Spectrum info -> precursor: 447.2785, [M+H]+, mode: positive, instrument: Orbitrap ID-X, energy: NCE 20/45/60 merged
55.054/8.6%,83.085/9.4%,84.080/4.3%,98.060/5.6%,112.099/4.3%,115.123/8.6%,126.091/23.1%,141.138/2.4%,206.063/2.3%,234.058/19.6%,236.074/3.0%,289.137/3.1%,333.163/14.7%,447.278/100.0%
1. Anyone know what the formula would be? C24H38N4O2S
2. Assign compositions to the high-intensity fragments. 333.163 C18H25N2O2S+; 234.058 C12H12NO2S+; 126.091 C7H12NO+
3. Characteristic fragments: 84.080 = tetrahydropyridinium (piperidine type)
4. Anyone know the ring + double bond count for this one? 8
5. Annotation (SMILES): CCN1CCN(CCNC(=O)C2CCc3sc(C(=O)N4CCC(C)CC4)cc3C2)CC1
